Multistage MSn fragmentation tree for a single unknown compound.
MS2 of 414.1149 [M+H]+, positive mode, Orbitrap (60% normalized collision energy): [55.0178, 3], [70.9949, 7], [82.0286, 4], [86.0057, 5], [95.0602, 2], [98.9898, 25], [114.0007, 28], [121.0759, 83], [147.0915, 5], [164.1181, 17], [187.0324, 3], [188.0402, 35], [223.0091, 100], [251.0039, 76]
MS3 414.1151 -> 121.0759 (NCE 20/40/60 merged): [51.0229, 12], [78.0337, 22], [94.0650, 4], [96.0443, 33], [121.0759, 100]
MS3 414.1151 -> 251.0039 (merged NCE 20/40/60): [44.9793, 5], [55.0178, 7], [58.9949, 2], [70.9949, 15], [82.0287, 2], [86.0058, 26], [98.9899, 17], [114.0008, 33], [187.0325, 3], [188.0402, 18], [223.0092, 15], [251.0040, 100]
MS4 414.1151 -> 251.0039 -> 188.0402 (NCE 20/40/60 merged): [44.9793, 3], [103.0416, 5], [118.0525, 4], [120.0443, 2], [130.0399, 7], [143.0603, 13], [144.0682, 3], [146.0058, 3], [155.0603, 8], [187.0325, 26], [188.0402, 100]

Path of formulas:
C20H21ClN5OS+ -(C13H12ClN3OS)-> C7H9N2+
C20H21ClN5OS+ -(C9H13N3)-> C11H8ClN2OS+ -(CClO)-> C10H8N2S+
{"formula": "C20H20ClN5OS", "smiles": "N1(C(=O)Cc2csc(Nc3cccc(Cl)c3)n2)CCN(c2ccccn2)CC1"}
